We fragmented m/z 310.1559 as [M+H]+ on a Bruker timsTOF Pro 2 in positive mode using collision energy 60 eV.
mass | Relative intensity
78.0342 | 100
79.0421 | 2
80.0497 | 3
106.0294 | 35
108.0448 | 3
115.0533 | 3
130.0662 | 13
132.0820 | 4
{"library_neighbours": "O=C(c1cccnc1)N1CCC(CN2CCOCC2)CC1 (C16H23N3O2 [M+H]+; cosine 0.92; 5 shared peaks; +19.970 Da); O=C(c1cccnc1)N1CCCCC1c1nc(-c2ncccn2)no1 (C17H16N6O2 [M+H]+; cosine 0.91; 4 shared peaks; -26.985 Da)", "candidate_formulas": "C13H22F3N3S (-0.1 ppm), C15H20FN3O3 (-0.8 ppm), C18H19N3O2 (+2.9 ppm), C13H25FNO4P (-6.1 ppm), C15H20F5N (-9.6 ppm); 26 CHNOPSFCl formulas within 10 ppm", "formula": "C18H19N3O2", "name": "(3R)-N-ethyl-2-(pyridine-3-carbonyl)-1,2,3,4-tetrahydroisoquinoline-3-carboxamide", "smiles": "CCNC(=O)C1Cc2ccccc2CN1C(=O)c1cccnc1"}
